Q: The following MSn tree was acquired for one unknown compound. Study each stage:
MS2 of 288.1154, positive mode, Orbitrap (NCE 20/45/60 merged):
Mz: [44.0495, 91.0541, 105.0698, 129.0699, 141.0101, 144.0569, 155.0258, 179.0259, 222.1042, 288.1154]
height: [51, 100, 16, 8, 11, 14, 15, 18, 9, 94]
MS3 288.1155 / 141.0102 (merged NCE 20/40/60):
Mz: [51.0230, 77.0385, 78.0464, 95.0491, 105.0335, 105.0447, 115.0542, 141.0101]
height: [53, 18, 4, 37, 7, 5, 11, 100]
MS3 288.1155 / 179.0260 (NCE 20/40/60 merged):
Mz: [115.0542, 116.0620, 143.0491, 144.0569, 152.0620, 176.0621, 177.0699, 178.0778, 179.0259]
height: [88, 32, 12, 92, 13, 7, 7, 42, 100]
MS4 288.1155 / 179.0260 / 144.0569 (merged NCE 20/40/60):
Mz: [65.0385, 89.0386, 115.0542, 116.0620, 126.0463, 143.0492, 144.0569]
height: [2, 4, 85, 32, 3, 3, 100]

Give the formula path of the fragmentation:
C17H19ClNO+, minus C10H13N gives C7H6ClO+
C17H19ClNO+, minus C7H11N gives C10H8ClO+, minus Cl gives C10H8O+
Adduct	[M+H]+
Formula	C17H18ClNO
Smiles	CN1CCc2cc(Cl)c(O)cc2C(c2ccccc2)C1
Name	UNII-UGT5535REQ
